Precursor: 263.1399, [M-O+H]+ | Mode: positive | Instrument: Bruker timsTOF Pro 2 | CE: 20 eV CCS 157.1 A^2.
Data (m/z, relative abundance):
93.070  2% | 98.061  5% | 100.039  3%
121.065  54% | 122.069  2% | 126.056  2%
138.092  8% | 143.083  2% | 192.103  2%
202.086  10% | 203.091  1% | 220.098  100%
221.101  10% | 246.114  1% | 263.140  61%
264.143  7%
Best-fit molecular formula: C14H18N2O4. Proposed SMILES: CNC(=O)C1CCCN1C(=O)c1cc(OC)ccc1O.
